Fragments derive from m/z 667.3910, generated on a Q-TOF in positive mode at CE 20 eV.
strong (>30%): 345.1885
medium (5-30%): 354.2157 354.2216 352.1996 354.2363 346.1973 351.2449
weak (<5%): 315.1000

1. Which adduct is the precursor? [2M+Na]+
2. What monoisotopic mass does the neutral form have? 322.2005
3. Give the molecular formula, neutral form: C16H26N4O3
